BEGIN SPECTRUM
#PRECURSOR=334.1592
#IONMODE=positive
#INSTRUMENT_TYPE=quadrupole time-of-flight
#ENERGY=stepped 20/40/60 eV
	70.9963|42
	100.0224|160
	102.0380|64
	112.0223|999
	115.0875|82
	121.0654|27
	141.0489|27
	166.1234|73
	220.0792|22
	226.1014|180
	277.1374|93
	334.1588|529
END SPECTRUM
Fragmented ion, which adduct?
[M+H]+
Suggest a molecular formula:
C17H23N3O2S
Q: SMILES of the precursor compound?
Cc1ccc(OCC(C)NC(=O)N(C)Cc2cnc(C)s2)cc1
Structure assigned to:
3-methyl-3-[(2-methyl-1,3-thiazol-5-yl)methyl]-1-[1-(4-methylphenoxy)propan-2-yl]urea
